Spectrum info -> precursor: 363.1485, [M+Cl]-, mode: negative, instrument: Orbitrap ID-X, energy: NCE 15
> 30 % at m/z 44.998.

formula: C19H24N2O3
groups: ester; amide; methoxy; benzene ring; indole
smiles: COC(=O)c1cn(CC(=O)NC2CCCCCC2)c2ccccc12
